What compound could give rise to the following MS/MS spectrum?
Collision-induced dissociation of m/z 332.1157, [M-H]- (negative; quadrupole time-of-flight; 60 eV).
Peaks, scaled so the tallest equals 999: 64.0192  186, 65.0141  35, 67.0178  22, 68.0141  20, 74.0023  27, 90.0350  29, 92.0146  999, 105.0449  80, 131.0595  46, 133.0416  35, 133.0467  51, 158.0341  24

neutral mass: 333.1226
precursor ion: C18H14N5O2-
formula: C18H15N5O2
rdbe: 14
groups: amide; benzene ring; furan; pyrazole
smiles: Cc1ccn(-c2cccc(NC(=O)c3cc(-c4ccco4)[nH]n3)c2)n1
